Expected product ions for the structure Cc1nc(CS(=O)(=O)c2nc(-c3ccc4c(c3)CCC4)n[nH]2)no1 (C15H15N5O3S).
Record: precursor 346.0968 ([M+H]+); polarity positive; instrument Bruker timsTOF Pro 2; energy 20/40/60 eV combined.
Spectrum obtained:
91.0550 | 5; 115.0545 | 12; 117.0707 | 10; 143.0730 | 2; 144.0813 | 100; 145.0651 | 19; 158.0717 | 3; 159.0922 | 2; 184.0874 | 3; 186.1033 | 43
204.0484 | 2; 213.1142 | 5; 232.0547 | 5; 240.1250 | 2; 250.0652 | 11; 346.0975 | 62
CCS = 182.1
